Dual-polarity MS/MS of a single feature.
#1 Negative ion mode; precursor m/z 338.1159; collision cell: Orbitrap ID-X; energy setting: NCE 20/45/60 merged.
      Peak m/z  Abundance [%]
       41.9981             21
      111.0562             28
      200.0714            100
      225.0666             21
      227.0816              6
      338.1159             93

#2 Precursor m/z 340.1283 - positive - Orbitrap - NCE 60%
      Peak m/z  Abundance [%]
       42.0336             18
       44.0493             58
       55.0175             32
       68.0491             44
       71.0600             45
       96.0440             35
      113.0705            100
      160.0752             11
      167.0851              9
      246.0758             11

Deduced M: 339.1232 from 338.1159 as [M-H]-; 339.1210 from 340.1283 as [M+H]+.
formula: C18H17N3O4
fragments: from the [M-H]- precursor, 227.0816 C13H11N2O2-; 225.0666 C13H9N2O2-; 200.0714 C12H10NO2-; 111.0562 C5H7N2O-; 41.9981 CNO-
smiles: Cc1noc(NC(=O)c2c(O)c3cccc4c3n(c2=O)CCC4)c1C
